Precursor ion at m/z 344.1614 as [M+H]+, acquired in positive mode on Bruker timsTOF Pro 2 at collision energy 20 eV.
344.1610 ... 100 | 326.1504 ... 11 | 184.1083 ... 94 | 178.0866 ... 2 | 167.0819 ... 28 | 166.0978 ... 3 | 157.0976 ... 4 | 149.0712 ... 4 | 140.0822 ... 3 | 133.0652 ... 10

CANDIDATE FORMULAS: C18H21N3O4 (+2.7 ppm), C10H25N5O6S (+4.6 ppm), C18H21F4NO (-5.3 ppm), C12H22N7O3P (+5.7 ppm), C14H23FN5O2P (-9.4 ppm); 51 CHNOPSFCl formulas within 10 ppm
FORMULA: C18H21N3O4
NEUTRAL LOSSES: H2O (water) to 326.1504
SMILES: Cn1cc(OC2COCC2NC(=O)Cc2ccc3c(c2)COC3)cn1
